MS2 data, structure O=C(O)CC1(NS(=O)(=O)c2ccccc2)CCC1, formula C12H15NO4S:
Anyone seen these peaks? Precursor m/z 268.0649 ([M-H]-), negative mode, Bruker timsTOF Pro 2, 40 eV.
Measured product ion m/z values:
>30%: [156.0131 92.0512]
5-30%: [78.9739]
<5%: [79.9820]
